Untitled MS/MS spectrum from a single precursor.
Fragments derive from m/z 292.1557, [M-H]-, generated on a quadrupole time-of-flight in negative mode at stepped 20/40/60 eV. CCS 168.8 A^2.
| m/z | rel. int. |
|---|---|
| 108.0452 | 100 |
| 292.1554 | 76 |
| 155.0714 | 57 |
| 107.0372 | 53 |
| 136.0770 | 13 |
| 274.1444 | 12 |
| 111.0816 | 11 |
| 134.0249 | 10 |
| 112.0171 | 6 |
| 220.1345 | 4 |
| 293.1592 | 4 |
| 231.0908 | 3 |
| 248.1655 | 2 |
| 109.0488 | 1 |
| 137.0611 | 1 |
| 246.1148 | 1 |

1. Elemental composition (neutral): C16H23NO4
2. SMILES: C(=O)(CC(C)(C(=O)O)C(C)C)Nc1ccccc1OCC
